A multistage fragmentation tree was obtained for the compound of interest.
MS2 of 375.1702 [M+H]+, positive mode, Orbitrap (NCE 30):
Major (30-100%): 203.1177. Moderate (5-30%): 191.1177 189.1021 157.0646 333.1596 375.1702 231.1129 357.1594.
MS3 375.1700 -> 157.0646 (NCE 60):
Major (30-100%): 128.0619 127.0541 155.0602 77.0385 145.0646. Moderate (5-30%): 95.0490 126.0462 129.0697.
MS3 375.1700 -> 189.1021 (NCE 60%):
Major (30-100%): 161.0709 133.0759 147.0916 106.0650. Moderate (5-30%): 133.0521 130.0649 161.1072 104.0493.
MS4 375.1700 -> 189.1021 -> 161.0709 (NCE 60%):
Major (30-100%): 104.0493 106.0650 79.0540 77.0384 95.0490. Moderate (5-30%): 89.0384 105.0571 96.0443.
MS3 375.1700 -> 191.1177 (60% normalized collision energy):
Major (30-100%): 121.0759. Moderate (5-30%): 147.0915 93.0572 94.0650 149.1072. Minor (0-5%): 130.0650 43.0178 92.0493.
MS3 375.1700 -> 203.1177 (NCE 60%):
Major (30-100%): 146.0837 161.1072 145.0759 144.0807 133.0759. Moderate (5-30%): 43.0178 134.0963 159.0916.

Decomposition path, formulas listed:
C23H23N2O3+ -(C12H14N2O2)-> C11H9O+
C23H23N2O3+ -(C12H10O2)-> C11H13N2O+ -(C2H4)-> C9H9N2O+
C23H23N2O3+ -(C12H8O2)-> C11H15N2O+
C23H23N2O3+ -(C11H8O2)-> C12H15N2O+
FORMULA	C23H22N2O3
SMILES	CC(=O)N1CCCc2ccc(NC(=O)COc3ccc4ccccc4c3)cc21
